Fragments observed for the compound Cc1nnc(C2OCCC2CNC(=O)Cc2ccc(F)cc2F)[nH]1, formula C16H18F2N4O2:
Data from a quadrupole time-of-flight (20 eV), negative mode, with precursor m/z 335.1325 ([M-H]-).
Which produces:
181.1096:100 335.1329:50 315.1270:9 150.0362:9
CCS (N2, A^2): 175.0
